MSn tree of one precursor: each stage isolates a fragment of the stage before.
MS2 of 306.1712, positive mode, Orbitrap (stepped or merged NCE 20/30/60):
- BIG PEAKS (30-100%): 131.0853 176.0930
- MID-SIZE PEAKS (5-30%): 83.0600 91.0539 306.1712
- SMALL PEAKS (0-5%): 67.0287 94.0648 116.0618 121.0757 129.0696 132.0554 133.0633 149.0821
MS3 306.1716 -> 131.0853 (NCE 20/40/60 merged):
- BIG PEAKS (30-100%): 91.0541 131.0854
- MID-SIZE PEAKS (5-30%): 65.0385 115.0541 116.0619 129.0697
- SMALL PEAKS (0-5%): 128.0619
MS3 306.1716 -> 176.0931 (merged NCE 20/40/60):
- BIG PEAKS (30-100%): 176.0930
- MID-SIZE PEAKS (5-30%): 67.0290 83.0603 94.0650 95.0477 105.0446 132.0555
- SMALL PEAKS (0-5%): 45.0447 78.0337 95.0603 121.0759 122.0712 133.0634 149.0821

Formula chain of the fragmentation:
C18H20N5+ -(C8H9N5)-> C10H11+
C18H20N5+ -(C10H10)-> C8H10N5+
Q: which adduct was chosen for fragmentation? [M+H]+
Formula: C18H19N5
Elucidated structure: c1ccc2c(c1)C(Nc1cc(-n3cc(C)cn3)ncn1)CCC2
